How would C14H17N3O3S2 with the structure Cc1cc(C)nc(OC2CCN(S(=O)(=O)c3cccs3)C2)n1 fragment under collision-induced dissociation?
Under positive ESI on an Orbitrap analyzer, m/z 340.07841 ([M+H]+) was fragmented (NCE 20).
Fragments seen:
125.07057 999 C6H9N2O+
216.01482 617 C8H10NO2S2+
340.07861 163 C14H18N3O3S2+
146.95662 109 C4H3O2S2+
230.03062 57
